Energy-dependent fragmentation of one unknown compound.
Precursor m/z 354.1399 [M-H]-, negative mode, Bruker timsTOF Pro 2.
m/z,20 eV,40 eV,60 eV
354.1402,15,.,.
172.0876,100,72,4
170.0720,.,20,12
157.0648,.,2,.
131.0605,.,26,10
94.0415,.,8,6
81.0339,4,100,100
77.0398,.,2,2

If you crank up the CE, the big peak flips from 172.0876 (C10H10N3-) to 81.0339 (C5H5O-).
FRAGMENTS: 172.0876 C10H10N3-, 170.0720 C10H8N3-, 81.0339 C5H5O-
FORMULA: C18H21N5OS
SMILES: CCC(C)(NC(=O)Nc1ccnn1Cc1ccccc1)c1nccs1
NAME: 3-(1-benzyl-1H-pyrazol-5-yl)-1-[2-(1,3-thiazol-2-yl)butan-2-yl]urea
